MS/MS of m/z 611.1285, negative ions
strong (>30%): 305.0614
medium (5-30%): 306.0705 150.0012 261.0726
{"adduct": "[2M-H]-", "neutral_mass": "306.0674", "formula": "C14H14N2O4S", "precursor_ion": "C28H27N4O8S2-", "fragments": "150.0012 C7H4NOS-", "groups": "carboxylic acid; amide; pyrrolidine; furan; thiazole", "smiles": "CC1(C(=O)O)CCN(C(=O)c2csc(-c3ccoc3)n2)C1", "instrument": "Bruker timsTOF Pro 2", "collision_energy": "40 eV", "ccs": "224.7"}
